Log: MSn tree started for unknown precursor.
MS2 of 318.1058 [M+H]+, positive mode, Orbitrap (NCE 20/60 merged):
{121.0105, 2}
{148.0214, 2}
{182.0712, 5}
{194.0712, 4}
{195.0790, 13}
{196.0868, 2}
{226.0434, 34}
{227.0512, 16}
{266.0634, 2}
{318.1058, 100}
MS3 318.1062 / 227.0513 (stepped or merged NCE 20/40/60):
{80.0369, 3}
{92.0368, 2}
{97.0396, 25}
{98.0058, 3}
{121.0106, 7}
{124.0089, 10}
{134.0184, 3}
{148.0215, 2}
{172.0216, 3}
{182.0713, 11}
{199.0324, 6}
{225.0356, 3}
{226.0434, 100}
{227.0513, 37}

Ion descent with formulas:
C19H16N3S+, minus C7H7 gives C12H9N3S+
FORMULA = C19H15N3S
SMILES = Cc1ccc(Sc2c(-c3ccccc3)nc3ncccn23)cc1
